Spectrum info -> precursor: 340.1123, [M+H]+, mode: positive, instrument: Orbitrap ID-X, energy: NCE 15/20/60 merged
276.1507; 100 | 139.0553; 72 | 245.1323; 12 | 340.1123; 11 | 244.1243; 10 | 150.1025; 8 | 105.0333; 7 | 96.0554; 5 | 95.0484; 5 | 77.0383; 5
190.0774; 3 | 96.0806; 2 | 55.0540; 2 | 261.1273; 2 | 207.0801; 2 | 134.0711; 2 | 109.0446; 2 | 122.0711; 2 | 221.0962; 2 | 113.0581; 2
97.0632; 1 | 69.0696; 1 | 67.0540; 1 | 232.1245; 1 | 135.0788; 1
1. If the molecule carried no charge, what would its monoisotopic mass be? 339.1053
2. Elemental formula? C15H18FN3O3S
3. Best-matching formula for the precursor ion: C15H19FN3O3S+
4. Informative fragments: 77.0383 = phenyl
5. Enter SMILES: COc1ccc(CS(=O)(=O)c2nnc3n2CCCCC3)cc1F
